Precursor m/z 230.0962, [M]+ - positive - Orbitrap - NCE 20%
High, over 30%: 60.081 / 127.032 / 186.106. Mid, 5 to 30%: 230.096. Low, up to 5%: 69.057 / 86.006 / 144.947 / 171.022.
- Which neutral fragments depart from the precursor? CO2 (carbon dioxide) to 186.106
- MolecularFormula: C9H16N3O2S+
- Candidate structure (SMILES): C[N+](C)(C)C(Cc1c[nH]c(=S)[nH]1)C(=O)O
- Any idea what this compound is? trimethyl-[(2S)-1-oxidanyl-1-oxidanylidene-3-(2-sulfanylidene-1,3-dihydroimidazol-4-yl)propan-2-yl]azanium
